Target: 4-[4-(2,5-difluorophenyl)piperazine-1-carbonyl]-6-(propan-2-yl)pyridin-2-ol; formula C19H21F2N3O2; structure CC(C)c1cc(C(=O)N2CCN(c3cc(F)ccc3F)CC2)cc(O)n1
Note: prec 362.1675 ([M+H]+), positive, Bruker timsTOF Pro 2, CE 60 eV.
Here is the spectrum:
77.0394|57
91.0549|100
93.0705|46
122.0607|44
136.0760|36
137.0840|79
140.0311|61
156.0623|56
Collision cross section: 196.2
